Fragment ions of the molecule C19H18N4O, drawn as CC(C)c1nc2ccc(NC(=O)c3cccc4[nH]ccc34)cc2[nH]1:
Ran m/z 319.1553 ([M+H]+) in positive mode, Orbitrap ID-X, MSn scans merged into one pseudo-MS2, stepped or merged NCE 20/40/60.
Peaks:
'319.1551','999' [C19H19N4O+] '202.0975','265' [C11H12N3O+] '187.0740','81' [C10H9N3O+]
'186.0661','175' [C10H8N3O+] '144.0551','299' [C8H6N3+] '144.0445','730' [C9H6NO+]
'134.0599','398' '118.0650','129' [C8H8N+] '116.0494','292' [C8H6N+]
'91.0541','79' '89.0385','673' '63.0228','182'
